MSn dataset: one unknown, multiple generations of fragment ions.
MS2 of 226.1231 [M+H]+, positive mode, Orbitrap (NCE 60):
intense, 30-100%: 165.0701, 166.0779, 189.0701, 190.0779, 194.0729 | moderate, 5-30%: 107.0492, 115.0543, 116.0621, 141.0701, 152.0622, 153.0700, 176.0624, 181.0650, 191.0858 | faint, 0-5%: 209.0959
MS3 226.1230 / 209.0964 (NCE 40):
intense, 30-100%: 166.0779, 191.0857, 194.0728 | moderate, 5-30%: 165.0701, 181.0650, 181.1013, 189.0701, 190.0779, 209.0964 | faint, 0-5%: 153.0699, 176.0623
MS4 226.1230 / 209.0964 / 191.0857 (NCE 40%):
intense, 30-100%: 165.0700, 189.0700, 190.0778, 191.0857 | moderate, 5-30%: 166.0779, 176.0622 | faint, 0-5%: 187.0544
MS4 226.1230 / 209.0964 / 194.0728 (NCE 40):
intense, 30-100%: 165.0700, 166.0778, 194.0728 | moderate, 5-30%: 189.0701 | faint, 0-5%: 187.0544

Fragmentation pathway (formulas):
C15H16NO+, minus H3N gives C15H13O+, minus H2O gives C15H11+
C15H16NO+, minus H3N gives C15H13O+, minus CH3 gives C14H10O+
Question: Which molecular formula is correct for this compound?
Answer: C15H15NO
Question: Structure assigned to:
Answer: OG-L002
Question: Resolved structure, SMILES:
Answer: NC1CC1c1ccc(-c2cccc(O)c2)cc1
